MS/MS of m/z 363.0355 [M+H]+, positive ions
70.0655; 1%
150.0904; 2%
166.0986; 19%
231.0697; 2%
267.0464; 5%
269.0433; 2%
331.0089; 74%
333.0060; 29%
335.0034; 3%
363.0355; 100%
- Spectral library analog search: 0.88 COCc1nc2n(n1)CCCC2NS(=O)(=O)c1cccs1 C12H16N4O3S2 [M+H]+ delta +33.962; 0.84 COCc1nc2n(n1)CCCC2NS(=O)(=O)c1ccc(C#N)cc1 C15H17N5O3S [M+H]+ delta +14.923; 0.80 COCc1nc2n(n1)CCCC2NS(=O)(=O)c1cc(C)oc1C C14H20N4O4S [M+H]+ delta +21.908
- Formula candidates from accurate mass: C12H15ClN4O3S2 (+2.2 ppm), C12H10Cl2F2N6O (+5.8 ppm), C10H19O8PS2 (+6.4 ppm), C10H14ClF3N4OS2 (+9.0 ppm), C10H14ClF2N2O6P (+10.0 ppm); 171 CHNOPSFCl formulas within 10 ppm
- Which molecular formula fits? C12H15ClN4O3S2
- Name: 5-chloro-N-[2-(methoxymethyl)-5H,6H,7H,8H-[1,2,4]triazolo[1,5-a]pyridin-8-yl]thiophene-2-sulfonamide
- Compound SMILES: COCc1nc2n(n1)CCCC2NS(=O)(=O)c1ccc(Cl)s1
- MS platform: Bruker timsTOF Pro 2
- Energy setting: 20 eV
- CCS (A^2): 177.7
